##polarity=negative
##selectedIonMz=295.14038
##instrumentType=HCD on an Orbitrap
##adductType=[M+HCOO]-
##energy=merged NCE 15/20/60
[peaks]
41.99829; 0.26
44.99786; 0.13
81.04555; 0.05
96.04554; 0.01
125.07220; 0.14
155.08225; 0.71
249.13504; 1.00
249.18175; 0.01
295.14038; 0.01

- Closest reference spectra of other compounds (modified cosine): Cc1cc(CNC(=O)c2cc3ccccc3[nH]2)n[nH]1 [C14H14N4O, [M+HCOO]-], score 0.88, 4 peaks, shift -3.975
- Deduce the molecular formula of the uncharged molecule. C12H18N4O2
- Key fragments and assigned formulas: 249.13504 C12H17N4O2-, 155.08225 C7H11N2O2-, 125.07220 C6H9N2O-, 81.04555 C4H5N2-, 41.99829 CNO-
- Parent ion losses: CH2O2 (formic acid from the adduct) to 249.13504
- Can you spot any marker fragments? 41.99829 = cyanate
- Unsaturation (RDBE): 6
- Putative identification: rac-(3aR,6aR)-N-[(5-methyl-1H-imidazol-4-yl)methyl]-hexahydro-1H-furo[3,4-c]pyrrole-3a-carboxamide
- Molecular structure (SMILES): Cc1[nH]cnc1CNC(=O)C12CNCC1COC2
